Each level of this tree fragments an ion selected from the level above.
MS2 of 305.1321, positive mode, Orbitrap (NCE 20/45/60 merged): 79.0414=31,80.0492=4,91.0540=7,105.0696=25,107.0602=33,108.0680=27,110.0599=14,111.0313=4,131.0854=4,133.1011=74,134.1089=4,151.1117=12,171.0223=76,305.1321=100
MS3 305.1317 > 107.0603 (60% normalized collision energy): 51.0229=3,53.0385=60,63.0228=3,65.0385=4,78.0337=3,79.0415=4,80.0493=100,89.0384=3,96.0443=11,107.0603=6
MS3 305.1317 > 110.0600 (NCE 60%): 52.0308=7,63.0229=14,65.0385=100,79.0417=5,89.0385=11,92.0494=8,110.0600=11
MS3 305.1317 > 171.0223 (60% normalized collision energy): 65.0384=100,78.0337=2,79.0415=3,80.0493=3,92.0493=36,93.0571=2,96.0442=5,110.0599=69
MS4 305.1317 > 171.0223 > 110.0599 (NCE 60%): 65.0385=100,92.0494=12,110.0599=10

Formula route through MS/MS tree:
C16H21N2O2S+ -(C10H14O2S)-> C6H7N2+
C16H21N2O2S+ -(C10H14)-> C6H7N2O2S+
Which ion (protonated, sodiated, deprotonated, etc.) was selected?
[M+H]+
Anyone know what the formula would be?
C16H20N2O2S
Structural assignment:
Cc1cc(C)c(C)c(S(=O)(=O)NCc2ccccn2)c1C
